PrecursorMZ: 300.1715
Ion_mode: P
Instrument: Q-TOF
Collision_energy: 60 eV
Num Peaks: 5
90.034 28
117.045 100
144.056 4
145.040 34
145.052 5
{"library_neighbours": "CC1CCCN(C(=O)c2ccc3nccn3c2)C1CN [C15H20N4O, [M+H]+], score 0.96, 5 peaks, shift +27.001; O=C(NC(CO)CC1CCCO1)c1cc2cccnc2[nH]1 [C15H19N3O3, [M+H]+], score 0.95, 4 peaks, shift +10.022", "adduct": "[M+H]+", "formula": "C17H21N3O2", "precursor_ion": "C17H22N3O2+", "rdbe": "9", "smiles": "O=C(c1cccc2[nH]cnc12)N1CCOCC2(CCCC2)C1"}
